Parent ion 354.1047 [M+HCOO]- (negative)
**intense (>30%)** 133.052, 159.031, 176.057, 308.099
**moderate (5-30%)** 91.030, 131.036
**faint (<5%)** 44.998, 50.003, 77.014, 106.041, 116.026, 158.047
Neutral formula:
C12H15N5O5
What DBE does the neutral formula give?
8
NP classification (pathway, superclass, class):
Carbohydrates / Nucleosides
Structure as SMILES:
NC(=O)c1cn(C2OC(CO)C(O)C2O)c2ncnc(N)c12
Identity:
sangivamycin
Which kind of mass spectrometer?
Orbitrap ID-X, MSn scans merged into one pseudo-MS2
Collision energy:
NCE 15/20/40/60 merged
